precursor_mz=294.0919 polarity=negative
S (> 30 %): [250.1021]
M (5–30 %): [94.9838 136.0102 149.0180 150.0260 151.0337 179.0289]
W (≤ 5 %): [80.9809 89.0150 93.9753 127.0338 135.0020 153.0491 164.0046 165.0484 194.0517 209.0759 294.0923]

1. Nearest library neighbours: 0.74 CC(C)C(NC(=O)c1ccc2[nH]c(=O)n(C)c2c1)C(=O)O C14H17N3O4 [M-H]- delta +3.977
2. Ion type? [M-H]-
3. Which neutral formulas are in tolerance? C13H17N3O3S (+0.4 ppm), C11H19FNO5P (+2.3 ppm), C13H14FN3O4 (+7.9 ppm), C11H16F3N3OS (+8.7 ppm), C15H15F2NO3 (-9.6 ppm); 36 CHNOPSFCl formulas within 10 ppm
4. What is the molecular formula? C13H17N3O3S
5. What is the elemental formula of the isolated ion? C13H16N3O3S-
6. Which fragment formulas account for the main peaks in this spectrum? 250.1021 C12H16N3OS-, 151.0337 C7H7N2S-, 150.0260 C7H6N2S-, 149.0180 C7H5N2S-, 136.0102 C6H4N2S-
7. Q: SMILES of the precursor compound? Cc1nn(C)c2sc(C(=O)N(CC(=O)O)C(C)C)cc12
8. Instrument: Bruker timsTOF Pro 2
9. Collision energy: 20/40/60 eV combined
10. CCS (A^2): 173.8
